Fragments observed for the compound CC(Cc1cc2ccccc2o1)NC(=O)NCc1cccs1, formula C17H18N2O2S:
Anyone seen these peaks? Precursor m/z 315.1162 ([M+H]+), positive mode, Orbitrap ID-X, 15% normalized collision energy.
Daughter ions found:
44.049 100
73.039 8
97.010 39
145.064 3
157.043 15
159.080 20
176.107 16
183.058 37
188.107 9
202.086 4
231.113 14
315.116 17
